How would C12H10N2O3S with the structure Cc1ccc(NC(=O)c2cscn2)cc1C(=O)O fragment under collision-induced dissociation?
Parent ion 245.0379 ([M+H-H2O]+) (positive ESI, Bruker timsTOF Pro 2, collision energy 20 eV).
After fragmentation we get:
<pre>
107.0478=29 "C7H7O+";
111.9855=421 "C4H2NOS+";
162.0360=21;
165.0495=61;
183.0582=34;
184.0635=149;
189.0483=155 "C10H9N2S+";
217.0438=1000 "C11H9N2OS+";
219.0366=60;
245.0381=968 "C12H9N2O2S+"
</pre>
CCS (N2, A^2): 150.3
